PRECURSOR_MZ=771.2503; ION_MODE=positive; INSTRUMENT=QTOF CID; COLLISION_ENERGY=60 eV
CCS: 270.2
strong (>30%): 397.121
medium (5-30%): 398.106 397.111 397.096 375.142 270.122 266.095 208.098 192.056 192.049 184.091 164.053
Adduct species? [2M+Na]+. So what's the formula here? C17H16F2N6O2. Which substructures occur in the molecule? amide; benzene ring; pyrrolidine; aryl fluoride. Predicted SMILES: O=C(CCc1nc(-c2nnc[nH]2)no1)N1CCC(c2c(F)cccc2F)C1.
